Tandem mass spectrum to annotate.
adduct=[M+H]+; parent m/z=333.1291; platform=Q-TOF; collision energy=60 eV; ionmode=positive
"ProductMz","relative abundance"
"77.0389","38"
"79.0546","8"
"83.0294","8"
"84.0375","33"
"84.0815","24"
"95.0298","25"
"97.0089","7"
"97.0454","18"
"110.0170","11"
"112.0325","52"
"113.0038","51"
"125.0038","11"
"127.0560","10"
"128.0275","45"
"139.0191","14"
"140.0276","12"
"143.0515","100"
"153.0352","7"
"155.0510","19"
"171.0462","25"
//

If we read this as [M+H]+, the neutral should be 333.1291 - 1.0073 = 332.1218 Da.
Taking C14H21FN2O4S from the 73 candidates at 10 ppm (+3.7 ppm error, RDBE 5).
Fragment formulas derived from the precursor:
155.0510 C8H8FO2+, loss of C6H14N2O2S
140.0276 C7H5FO2+, loss of C7H17N2O2S
139.0191 C7H4FO2+, loss of C7H18N2O2S
112.0325 C6H5FO+, loss of C8H17N2O3S
110.0170 C6H3FO+, loss of C8H19N2O3S
97.0454 C6H6F+, loss of C8H16N2O4S
95.0298 C6H4F+, loss of C8H18N2O4S
84.0815 C5H10N+, loss of C9H12FNO4S; tetrahydropyridinium (piperidine type)
77.0389 C6H5+, loss of C8H17FN2O4S; phenyl
Bond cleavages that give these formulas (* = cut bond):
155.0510 *c1cc(OC)c(OC)cc1F
Best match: COc1cc(F)c(S(=O)(=O)N2CCCCC2CN)cc1OC [C14H21FN2O4S]
